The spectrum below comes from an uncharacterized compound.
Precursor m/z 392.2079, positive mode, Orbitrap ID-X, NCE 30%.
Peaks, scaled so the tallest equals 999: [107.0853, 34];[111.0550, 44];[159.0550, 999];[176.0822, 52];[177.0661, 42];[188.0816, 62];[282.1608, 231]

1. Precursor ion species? [M+H]+
2. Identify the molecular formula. C22H25N5O2
3. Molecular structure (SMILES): Cc1cnc(OCC23CCCC2CN(C(=O)c2nn(C)c4ccccc24)C3)nc1
4. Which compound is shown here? 3-(3a-{[(5-methylpyrimidin-2-yl)oxy]methyl}-octahydrocyclopenta[c]pyrrole-2-carbonyl)-1-methyl-1H-indazole
